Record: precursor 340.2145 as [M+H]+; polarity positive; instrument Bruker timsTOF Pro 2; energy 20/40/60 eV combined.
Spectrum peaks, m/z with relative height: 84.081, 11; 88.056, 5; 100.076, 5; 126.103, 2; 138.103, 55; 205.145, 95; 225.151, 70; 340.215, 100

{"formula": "C16H26FN5O2", "smiles": "CC(C)(C)c1nc(CN2CC(F)CC2C(=O)N2CCOCC2)n[nH]1", "name": "4-[(2S,4R)-1-[(5-tert-butyl-1H-1,2,4-triazol-3-yl)methyl]-4-fluoropyrrolidine-2-carbonyl]morpholine"}
